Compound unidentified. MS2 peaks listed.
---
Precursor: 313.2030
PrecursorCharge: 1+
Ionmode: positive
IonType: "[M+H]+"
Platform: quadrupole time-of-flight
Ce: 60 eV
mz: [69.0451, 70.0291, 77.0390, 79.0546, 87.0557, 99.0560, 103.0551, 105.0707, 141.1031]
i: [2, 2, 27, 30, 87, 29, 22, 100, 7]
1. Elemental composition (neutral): C18H24N4O
2. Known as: 1-(cyclopropylmethyl)-3-[2-(1H-imidazol-1-yl)ethyl]-1-(1-phenylethyl)urea
3. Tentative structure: CC(c1ccccc1)N(CC1CC1)C(=O)NCCn1ccnc1
